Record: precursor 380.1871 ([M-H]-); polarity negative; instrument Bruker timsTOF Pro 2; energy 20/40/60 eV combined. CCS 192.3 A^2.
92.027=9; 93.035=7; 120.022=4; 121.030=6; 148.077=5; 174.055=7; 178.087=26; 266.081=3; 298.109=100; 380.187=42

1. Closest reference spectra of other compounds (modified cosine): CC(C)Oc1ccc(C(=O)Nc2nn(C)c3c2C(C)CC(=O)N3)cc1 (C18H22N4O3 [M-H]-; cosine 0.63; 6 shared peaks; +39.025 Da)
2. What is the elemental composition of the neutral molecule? C23H27NO4
3. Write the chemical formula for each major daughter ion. 298.109 C17H16NO4-; 178.087 C10H12NO2-; 174.055 C10H8NO2-; 148.077 C9H10NO-; 121.030 C7H5O2-; 120.022 C7H4O2-; 93.035 C6H5O-; 92.027 C6H4O-
4. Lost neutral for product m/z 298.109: C6H10
5. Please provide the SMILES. O=C(c1ccc(OC2CCCCC2)cc1)N1CCOC(c2cccc(O)c2)C1
6. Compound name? 3-{4-[4-(cyclohexyloxy)benzoyl]morpholin-2-yl}phenol
